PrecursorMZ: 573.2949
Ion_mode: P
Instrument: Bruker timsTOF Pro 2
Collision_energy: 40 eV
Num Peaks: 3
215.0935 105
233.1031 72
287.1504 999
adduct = [2M+H]+
neutral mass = 286.1430
formula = C15H18N4O2
name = 5-methyl-4-(1-phenyl-1H-1,2,4-triazole-3-carbonyl)-1,4-oxazepane
smiles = CC1CCOCCN1C(=O)c1ncn(-c2ccccc2)n1
